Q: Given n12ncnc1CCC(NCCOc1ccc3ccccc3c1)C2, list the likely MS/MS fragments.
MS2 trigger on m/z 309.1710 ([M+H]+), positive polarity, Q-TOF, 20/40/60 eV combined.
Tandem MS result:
strong (>30%): 309.1717 [C18H21N4O+] 165.1141 [C8H13N4+] 122.0718 [C6H8N3+]
medium (5-30%): 226.1228 [C15H16NO+] 96.0559 [C4H6N3+] 82.0655 [C5H8N+]
weak (<5%): 128.0623 [C10H8+] 68.0494 [C4H6N+]
